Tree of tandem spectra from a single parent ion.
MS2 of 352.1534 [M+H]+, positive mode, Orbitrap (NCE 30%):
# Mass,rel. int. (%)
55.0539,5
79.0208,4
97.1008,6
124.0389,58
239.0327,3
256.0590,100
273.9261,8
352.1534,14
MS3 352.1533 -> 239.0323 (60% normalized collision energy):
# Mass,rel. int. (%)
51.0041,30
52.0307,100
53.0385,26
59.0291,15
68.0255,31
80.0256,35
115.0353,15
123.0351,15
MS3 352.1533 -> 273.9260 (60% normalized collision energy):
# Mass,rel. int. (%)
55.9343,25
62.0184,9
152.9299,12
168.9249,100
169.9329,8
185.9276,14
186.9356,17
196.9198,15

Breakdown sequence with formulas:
C16H22F4NO3+ -(C7H15N)-> C9H7F4O3+
Formula: C16H21F4NO3
Report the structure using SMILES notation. O=C(NC1CCCCCC1)c1ccc(COCC(F)(F)C(F)F)o1
